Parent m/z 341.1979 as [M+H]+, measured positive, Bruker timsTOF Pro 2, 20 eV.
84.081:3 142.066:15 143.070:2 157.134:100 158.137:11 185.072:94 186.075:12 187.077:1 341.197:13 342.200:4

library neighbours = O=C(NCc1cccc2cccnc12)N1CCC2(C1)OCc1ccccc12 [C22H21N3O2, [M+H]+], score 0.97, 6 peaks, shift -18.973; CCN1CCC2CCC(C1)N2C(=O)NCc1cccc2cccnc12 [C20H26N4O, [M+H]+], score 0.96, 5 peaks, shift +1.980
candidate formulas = C19H24N4O2 (+2.1 ppm), C12H29FN6S2 (+8.0 ppm), C9H28N10S2 (-9.9 ppm), C15H20N10 (+9.9 ppm); 39 CHNOPSFCl formulas within 10 ppm
formula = C19H24N4O2
groups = amide, urea, benzene ring, pyridine, piperidine
smiles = CC(=O)N(C)C1CCN(C(=O)NCc2cccc3cccnc23)CC1
